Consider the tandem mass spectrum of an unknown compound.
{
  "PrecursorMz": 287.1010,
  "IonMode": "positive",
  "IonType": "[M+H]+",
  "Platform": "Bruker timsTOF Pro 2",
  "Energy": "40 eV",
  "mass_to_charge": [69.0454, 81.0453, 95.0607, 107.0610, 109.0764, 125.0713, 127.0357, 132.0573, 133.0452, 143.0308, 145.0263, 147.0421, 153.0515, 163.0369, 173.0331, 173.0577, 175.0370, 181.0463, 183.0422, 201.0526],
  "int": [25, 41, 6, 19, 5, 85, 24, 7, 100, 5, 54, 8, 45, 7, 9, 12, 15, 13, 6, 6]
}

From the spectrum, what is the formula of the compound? C13H13F3N2O2. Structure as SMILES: OC(COc1cccc(C(F)(F)F)c1)Cn1cccn1.
